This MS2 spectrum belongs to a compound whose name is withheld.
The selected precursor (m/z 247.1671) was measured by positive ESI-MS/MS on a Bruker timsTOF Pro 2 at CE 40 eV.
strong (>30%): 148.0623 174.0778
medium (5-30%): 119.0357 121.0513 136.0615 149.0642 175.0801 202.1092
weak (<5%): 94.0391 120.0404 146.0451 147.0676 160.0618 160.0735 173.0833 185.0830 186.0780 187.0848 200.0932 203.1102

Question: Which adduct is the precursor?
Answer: [M+H]+
Question: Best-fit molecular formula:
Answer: C12H18N6
Question: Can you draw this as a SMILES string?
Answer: CCNC1CCN(c2[nH]cnc3ncnc2-3)CC1
